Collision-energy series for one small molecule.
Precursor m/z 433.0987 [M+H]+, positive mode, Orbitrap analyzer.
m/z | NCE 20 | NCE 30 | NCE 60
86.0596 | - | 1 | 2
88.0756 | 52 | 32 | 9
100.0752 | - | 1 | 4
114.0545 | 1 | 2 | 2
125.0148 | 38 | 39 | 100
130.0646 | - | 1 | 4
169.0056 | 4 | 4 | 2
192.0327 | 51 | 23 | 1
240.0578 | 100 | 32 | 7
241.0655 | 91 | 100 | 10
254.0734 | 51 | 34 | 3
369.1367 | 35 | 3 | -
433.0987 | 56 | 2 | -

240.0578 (C15H11ClN+) rules the low-energy spectrum, and 125.0148 (C7H6Cl+) rules the high-energy one.
{"formula": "C21H21ClN2O4S", "smiles": "O=C(CS(=O)(=O)c1cn(Cc2ccc(Cl)cc2)c2ccccc12)N1CCOCC1"}
